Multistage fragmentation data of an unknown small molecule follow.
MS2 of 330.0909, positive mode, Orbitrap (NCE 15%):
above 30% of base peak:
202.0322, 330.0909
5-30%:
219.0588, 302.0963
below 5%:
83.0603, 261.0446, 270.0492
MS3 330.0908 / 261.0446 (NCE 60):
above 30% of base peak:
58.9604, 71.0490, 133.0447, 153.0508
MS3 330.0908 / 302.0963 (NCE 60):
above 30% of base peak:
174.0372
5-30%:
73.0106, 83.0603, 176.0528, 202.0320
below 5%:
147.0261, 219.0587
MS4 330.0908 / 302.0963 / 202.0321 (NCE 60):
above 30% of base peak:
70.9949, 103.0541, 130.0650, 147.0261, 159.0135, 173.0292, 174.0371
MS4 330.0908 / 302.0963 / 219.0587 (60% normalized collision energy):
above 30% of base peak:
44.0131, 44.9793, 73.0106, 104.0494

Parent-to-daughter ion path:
C16H16N3O3S+, minus CO gives C15H16N3O2S+, minus C4H8N2O gives C11H8NOS+
C16H16N3O3S+, minus CO gives C15H16N3O2S+, minus C4H5NO gives C11H11N2OS+
In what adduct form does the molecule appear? [M+H]+. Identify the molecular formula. C16H15N3O3S. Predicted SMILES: Cc1csc(-c2cccc(C(=O)NC3CCC(=O)NC3=O)c2)n1.
